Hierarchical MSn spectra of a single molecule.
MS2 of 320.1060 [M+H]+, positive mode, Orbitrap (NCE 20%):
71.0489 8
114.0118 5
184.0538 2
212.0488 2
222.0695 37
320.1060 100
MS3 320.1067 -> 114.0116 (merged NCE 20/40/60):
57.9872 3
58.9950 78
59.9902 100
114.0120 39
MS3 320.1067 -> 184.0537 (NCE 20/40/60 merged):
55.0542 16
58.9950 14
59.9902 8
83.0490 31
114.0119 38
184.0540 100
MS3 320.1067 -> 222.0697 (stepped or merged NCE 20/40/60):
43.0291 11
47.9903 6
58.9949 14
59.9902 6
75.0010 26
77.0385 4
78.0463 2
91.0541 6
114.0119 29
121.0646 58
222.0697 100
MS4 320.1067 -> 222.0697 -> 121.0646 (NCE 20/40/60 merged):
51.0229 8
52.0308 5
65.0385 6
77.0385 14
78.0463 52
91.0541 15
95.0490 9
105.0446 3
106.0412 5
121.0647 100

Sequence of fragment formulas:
C15H18N3O3S+ -(C12H14O3)-> C3H4N3S+
C15H18N3O3S+ -(C8H8O2)-> C7H10N3OS+
C15H18N3O3S+ -(C5H6O2)-> C10H12N3OS+ -(C2H3N3S)-> C8H9O+
1. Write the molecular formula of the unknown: C15H17N3O3S
2. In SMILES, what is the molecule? COc1ccc(Cc2nnc(NC(=O)C3CCCO3)s2)cc1
